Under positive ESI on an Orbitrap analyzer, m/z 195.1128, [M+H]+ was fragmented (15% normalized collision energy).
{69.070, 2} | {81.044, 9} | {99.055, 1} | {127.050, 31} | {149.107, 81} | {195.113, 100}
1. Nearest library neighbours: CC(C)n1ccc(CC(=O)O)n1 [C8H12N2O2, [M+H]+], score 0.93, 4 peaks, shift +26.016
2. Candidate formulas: C10H14N2O2 (0.0 ppm), C5H15ClN6 (+4.4 ppm)
3. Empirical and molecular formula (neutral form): C10H14N2O2
4. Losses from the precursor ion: CH2O2 (formic acid (or H2O + CO)) to 149.107
5. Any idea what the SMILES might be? O=C(O)Cc1ccn(C2CCCC2)n1
